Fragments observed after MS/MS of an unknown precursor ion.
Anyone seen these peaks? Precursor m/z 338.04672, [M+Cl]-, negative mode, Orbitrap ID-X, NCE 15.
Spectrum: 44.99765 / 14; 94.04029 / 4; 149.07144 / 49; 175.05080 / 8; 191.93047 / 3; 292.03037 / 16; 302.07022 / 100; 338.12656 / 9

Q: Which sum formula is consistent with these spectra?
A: C15H14ClN3O2
Q: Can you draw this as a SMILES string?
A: O=C(Cc1ccccc1)NNC(=O)Nc1cccc(Cl)c1
